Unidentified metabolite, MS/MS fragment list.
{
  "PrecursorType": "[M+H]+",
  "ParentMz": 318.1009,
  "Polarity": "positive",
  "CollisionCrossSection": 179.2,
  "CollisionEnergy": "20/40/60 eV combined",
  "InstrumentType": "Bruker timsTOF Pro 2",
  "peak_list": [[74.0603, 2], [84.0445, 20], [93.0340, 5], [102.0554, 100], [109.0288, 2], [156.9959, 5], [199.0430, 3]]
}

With [M+H]+ as the ion type, we get M = 318.1009 - 1.0073 = 317.0936.
Of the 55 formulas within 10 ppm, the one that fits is C13H19NO6S (+1.0 ppm, RDBE 5).
Reading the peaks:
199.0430 C9H11O3S+, loss of C4H9NO3
156.9959 C6H5O3S+, loss of C7H15NO3
102.0554 C4H8NO2+, loss of C9H12O4S
93.0340 C6H5O+, loss of C7H15NO5S
84.0445 C4H6NO+, loss of C9H14O5S
The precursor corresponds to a C13H19NO6S species with structure CC(C)Oc1ccc(S(=O)(=O)NC(C(=O)O)C(C)O)cc1.
Can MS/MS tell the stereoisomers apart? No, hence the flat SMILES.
